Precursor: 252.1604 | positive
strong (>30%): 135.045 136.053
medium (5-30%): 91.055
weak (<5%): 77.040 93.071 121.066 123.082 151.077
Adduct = [M+H]+
Candidate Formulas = C14H21NO3 (+3.9 ppm), C8H22N5O2P (+8.0 ppm), C11H25NO3S (-9.5 ppm); 8 CHNOPSFCl formulas within 10 ppm
Formula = C14H21NO3
Fragments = 151.077 C9H11O2+, 136.053 C8H8O2+, 135.045 C8H7O2+, 91.055 C7H7+
Smiles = C1(NCc2cccc(OC)c2OC)CCOCC1
Instrument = Bruker timsTOF Pro 2
Collision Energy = 40 eV
Ccs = 158.9
